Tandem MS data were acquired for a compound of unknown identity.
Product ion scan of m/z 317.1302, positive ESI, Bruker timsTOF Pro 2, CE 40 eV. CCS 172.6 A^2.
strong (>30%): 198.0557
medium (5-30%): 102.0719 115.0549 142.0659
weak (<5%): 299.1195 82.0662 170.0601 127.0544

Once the [M+H]+ adduct is accounted for, M = 317.1302 - 1.0073 = 316.1229 Da.
52 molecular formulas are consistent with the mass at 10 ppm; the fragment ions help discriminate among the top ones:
C10H17FN8OS -0.3 ppm, 100%
C17H17FN2O3 +1.9 ppm, 100%
C10H14F2N8O2 +6.8 ppm, 100%
No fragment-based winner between C17H17FN2O3 and C10H14F2N8O2; C17H17FN2O3 is assigned (+1.9 ppm, RDBE 10).
Going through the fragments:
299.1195 C17H16FN2O2+, loss of water (H2O)
115.0549 C6H8FO+, loss of C11H10N2O2
102.0719 C5H9FN+, loss of C12H9NO3
82.0662 C5H8N+, loss of C12H10FNO3
With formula C17H17FN2O3, the structure that explains the spectrum is O=C(c1ccc(-c2ccccc2)[nH]c1=O)N1CC(F)CC1CO.
